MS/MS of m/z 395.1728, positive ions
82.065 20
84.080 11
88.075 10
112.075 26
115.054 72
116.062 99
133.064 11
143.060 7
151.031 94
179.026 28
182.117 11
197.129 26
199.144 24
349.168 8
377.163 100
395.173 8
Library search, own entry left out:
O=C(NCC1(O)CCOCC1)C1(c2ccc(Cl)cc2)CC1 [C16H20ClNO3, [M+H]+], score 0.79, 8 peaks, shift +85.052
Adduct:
[M+H]+
Monoisotopic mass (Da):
394.1659
Top-ranked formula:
C20H27ClN2O4
Which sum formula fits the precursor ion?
C20H28ClN2O4+
Annotate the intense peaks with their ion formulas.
377.163 C20H26ClN2O3+, 199.144 C10H19N2O2+, 197.129 C10H17N2O2+, 179.026 C10H8ClO+, 151.031 C9H8Cl+, 116.062 C9H8+, 115.054 C9H7+, 112.075 C6H10NO+
Proposed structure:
CCC(O)(C(=O)N1CCC(C(=O)N2CCOCC2)CC1)c1cccc(Cl)c1
Instrument:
Orbitrap ID-X
Energy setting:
NCE 15/20/60 merged
